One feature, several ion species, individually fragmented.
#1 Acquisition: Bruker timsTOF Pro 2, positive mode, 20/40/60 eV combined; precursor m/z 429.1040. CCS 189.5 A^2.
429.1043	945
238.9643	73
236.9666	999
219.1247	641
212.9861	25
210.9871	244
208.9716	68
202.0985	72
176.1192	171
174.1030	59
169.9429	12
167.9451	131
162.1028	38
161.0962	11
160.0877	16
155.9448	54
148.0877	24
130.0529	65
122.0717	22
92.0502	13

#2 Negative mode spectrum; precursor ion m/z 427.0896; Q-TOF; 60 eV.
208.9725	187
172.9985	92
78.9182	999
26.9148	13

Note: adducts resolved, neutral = 428.0967 from 429.1040 as [M+H]+; 428.0969 from 427.0896 as [M-H]-.
Q: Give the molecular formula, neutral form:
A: C19H21BrN6O
Q: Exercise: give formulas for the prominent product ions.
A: from the [M+H]+ precursor, 236.9666 C9H6BrN2O+; 219.1247 C11H15N4O+; 210.9871 C8H8BrN2+; 202.0985 C11H12N3O+; 176.1192 C10H14N3+
Q: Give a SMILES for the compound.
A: Cc1nc2ccc(Br)cn2c1C(=O)N1CCCC(c2n[nH]c(C3CC3)n2)C1
